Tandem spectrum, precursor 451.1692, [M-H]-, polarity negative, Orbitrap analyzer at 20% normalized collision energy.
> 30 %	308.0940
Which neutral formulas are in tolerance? C26H21FN6O (+0.9 ppm), C18H28N8O2S2 (-2.6 ppm), C25H25FN2O5 (+3.8 ppm), C26H24N6S (-4.1 ppm), C21H24N8O2S (+4.8 ppm); 119 CHNOPSFCl formulas within 5 ppm
Write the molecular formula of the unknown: C26H21FN6O
Ring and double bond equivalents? 19
Class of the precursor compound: Pyrazoles
Putative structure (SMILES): CCc1nn2c(nnc3c(=O)n(CCc4c[nH]c5ccccc45)ccc32)c1-c1ccc(F)cc1
